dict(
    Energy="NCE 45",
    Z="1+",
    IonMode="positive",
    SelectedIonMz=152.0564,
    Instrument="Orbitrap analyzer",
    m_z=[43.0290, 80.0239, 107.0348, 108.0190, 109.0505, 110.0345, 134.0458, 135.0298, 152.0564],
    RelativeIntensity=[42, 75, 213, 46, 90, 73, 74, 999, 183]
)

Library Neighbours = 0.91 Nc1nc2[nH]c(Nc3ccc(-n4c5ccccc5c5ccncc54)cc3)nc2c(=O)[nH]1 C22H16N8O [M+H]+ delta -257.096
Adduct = [M+H]+
Neutral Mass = 151.0494
Candidate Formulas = C5H13NS2 (+1.2 ppm), C5H5N5O (-1.9 ppm)
Formula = C5H5N5O
Smiles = Nc1[nH]c(=O)nc2nc[nH]c12
Name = Isoxanthopterin
